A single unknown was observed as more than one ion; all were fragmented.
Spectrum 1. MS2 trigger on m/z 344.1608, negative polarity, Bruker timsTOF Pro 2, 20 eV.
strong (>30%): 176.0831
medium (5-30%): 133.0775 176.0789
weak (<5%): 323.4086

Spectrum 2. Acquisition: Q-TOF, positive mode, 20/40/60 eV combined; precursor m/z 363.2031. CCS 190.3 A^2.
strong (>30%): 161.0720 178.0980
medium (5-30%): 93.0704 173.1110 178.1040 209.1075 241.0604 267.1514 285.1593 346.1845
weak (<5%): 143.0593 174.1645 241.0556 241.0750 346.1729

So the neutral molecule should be 345.1681 from 344.1608 as [M-H]-; 345.1693 from 363.2031 as [M+NH4]+.
formula	C18H23N3O4
fragments	from the [M+NH4]+ precursor, 285.1593 C17H21N2O2+; 267.1514 C17H19N2O+; 241.0604 C13H9N2O3+; 178.0980 C9H12N3O+; 161.0720 C9H9N2O+
smiles	NC(=O)N1CCc2ccc(NC(=O)C3(C(=O)O)CCCCCC3)cc21
name	1-[(1-carbamoyl-2,3-dihydro-1H-indol-6-yl)carbamoyl]cycloheptane-1-carboxylic acid
